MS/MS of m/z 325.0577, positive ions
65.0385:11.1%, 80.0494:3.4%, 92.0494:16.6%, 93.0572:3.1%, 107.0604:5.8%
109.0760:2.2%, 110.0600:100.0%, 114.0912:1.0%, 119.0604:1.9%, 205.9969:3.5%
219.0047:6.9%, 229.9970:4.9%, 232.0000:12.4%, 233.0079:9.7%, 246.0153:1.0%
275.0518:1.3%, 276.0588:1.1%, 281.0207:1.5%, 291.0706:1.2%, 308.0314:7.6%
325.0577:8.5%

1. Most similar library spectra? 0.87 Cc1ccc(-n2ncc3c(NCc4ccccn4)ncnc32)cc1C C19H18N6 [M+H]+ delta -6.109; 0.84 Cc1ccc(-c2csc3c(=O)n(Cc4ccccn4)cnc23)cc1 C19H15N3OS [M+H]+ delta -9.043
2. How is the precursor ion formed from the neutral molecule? [M+H]+
3. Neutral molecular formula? C16H12N4S2
4. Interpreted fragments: 308.0314 C16H10N3S2+, 233.0079 C10H7N3S2+, 232.0000 C10H6N3S2+, 229.9970 C11H6N2S2+, 219.0047 C10H7N2S2+, 107.0604 C6H7N2+, 92.0494 C6H6N+, 80.0494 C5H6N+
5. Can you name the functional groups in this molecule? pyridine, thiophene, pyrimidine
6. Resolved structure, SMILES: c1(-c2cccs2)csc2ncnc(NCc3ccccn3)c12
7. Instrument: Orbitrap ID-X
8. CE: 45% (normalized)
